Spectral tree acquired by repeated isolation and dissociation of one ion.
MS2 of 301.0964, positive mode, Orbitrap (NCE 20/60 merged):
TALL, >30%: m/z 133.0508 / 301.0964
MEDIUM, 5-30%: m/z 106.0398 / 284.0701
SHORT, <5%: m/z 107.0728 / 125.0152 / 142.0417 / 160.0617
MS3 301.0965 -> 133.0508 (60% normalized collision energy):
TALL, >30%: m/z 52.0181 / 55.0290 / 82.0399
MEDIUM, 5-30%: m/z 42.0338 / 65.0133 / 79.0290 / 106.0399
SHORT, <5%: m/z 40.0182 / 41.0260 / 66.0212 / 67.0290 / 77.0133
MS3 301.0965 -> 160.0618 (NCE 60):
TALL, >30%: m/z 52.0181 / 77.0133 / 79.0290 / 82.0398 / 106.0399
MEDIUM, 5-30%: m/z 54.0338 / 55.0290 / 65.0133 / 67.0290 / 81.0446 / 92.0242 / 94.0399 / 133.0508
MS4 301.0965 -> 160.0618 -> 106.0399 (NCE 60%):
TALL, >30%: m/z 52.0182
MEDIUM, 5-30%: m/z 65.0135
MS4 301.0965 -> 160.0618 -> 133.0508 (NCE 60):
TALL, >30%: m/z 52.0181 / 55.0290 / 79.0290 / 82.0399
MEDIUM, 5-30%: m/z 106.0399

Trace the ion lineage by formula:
C14H14ClN6+ -(C8H9ClN2)-> C6H5N4+
C14H14ClN6+ -(C7H8ClN)-> C7H6N5+ -(C2H2N2)-> C5H4N3+
C14H14ClN6+ -(C7H8ClN)-> C7H6N5+ -(CHN)-> C6H5N4+
Question: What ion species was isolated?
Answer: [M+H]+
Question: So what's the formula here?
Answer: C14H13ClN6
Question: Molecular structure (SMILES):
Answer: CNc1nc(Nc2ccc(C)c(Cl)c2)c2nccnc2n1
